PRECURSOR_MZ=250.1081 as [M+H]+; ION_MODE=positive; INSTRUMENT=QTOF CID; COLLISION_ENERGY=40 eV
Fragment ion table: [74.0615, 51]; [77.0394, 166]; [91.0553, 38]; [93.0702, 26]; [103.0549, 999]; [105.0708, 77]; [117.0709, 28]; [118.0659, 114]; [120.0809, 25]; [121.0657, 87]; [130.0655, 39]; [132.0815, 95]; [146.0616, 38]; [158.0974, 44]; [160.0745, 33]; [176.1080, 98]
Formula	C13H15NO4
Smiles	CC(O)(CNC(=O)C1Cc2ccccc21)C(=O)O
